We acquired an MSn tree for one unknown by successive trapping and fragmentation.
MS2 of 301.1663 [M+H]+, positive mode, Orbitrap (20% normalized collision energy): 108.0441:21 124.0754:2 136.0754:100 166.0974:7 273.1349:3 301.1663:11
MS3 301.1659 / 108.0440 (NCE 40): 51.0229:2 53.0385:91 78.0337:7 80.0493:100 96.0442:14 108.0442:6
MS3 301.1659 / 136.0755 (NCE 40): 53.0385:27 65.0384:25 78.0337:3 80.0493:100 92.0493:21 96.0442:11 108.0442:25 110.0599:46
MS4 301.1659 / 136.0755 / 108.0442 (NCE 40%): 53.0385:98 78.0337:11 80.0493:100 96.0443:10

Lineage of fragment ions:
C16H21N4O2+, minus C10H15N3O gives C6H6NO+
C16H21N4O2+, minus C8H11N3O gives C8H10NO+, minus C2H4 gives C6H6NO+
FORMULA: C16H20N4O2
SMILES: CCOc1ncccc1CNC(=O)c1n[nH]c2c1CCCC2
NAME: N-[(2-ETHOXYPYRIDIN-3-YL)METHYL]-4,5,6,7-TETRAHYDRO-1H-INDAZOLE-3-CARBOXAMIDE
